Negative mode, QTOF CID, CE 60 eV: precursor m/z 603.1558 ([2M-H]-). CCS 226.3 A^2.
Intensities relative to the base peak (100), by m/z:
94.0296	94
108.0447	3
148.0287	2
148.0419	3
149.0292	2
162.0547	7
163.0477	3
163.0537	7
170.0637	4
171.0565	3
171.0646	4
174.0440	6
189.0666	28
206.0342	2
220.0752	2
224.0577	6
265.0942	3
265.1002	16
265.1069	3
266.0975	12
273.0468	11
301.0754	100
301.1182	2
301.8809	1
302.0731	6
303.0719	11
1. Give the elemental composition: C16H15ClN2O2
2. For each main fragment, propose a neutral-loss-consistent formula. 301.0754 C16H14ClN2O2-; 189.0666 C10H9N2O2-; 171.0565 C10H7N2O-; 162.0547 C9H8NO2-; 94.0296 C5H4NO-
3. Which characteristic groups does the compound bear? amide; benzene ring; pyridine; pyrrolidine; aryl chloride
4. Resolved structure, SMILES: O=C(c1cccc(=O)[nH]1)N1CCCC1c1ccccc1Cl
